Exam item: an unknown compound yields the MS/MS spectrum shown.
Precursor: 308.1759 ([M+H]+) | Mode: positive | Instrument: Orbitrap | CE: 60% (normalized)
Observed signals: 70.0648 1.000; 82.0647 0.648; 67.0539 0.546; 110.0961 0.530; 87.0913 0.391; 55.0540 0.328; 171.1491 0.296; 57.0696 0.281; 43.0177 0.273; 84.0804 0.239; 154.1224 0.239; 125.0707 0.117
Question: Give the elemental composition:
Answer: C16H22FN3O2
Question: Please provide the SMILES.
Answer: O=C(Nc1ccccc1F)NC1CCN(C2CCOCC2)C1
